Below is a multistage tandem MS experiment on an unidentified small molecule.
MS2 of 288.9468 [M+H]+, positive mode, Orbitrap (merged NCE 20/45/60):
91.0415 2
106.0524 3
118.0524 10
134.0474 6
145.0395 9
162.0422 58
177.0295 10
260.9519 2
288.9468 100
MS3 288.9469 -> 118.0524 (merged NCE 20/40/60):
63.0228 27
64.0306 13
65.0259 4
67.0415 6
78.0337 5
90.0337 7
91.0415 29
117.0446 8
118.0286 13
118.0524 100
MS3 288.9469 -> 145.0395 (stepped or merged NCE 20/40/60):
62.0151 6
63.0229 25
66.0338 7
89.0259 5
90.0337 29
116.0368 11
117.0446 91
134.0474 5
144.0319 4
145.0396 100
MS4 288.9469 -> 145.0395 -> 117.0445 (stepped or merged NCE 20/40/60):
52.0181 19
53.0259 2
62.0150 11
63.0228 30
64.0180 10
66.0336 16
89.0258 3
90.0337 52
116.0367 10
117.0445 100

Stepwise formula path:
C8H6IN2O2+ -(CIO2)-> C7H6N2+
C8H6IN2O2+ -(HIO)-> C8H5N2O+ -(CO)-> C7H5N2+
Q: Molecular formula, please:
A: C8H5IN2O2
Q: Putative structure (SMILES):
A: O=C(O)c1cnc2c(I)c[nH]c2c1
